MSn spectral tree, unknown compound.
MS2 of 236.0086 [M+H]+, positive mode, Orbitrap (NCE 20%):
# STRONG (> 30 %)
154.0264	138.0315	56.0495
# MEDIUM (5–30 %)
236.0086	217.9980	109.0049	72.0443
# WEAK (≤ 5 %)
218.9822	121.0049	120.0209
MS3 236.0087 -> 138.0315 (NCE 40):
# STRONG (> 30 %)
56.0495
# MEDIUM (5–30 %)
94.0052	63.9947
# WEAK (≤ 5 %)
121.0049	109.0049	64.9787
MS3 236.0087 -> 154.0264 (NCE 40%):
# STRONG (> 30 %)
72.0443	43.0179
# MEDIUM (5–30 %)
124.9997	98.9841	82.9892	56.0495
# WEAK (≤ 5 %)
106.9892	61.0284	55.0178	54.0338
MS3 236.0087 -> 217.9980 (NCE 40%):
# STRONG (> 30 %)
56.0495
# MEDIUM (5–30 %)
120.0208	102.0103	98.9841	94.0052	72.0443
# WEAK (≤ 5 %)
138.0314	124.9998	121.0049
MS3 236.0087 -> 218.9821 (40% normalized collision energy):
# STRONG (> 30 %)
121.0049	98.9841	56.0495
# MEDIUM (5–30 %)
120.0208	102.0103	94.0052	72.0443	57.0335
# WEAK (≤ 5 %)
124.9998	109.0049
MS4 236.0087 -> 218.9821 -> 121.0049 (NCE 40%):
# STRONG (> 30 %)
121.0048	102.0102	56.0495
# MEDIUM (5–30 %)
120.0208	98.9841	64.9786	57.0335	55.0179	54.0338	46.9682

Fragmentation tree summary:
C3H12NO7P2+ -(H3O4P)-> C3H9NO3P+
C3H12NO7P2+ -(H3O3P)-> C3H9NO4P+
C3H12NO7P2+ -(H2O)-> C3H10NO6P2+
C3H12NO7P2+ -(H3N)-> C3H9O7P2+ -(H3O4P)-> C3H6O3P+
1. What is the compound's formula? C3H11NO7P2
2. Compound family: Organic phosphonic acids and derivatives / Bisphosphonates
3. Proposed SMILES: NCCC(O)(P(=O)(O)O)P(=O)(O)O
4. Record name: Pamidronic acid
